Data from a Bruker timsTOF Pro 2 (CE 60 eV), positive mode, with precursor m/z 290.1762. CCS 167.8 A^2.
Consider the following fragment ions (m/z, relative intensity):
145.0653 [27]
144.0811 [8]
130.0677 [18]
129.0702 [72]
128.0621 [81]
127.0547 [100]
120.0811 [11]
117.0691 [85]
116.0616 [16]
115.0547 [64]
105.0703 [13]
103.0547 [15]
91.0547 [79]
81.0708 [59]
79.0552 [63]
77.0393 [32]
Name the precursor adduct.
[M+H]+
Composition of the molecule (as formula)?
C17H23NO3
Rings/DBs:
7
What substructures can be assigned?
carboxylic acid; alcohol; tertiary amine; benzene ring; pyrrolidine
Structure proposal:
O=C(O)C1CN(C2CCCCC2O)CC1c1ccccc1
Title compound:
(3RS,4SR)-1-[(1RS&,2RS&)-2-hydroxycyclohexyl]-4-phenylpyrrolidine-3-carboxylic acid
